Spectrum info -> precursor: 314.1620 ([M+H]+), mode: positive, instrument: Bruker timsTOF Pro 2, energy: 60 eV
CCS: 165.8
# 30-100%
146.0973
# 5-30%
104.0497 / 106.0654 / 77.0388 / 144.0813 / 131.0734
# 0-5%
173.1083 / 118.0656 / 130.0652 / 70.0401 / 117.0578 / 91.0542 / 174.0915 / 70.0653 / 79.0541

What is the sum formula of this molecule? C16H19N5O2. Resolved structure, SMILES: n1cncn1CCC(=O)NC1CCCN(c2ccccc2)C1=O.
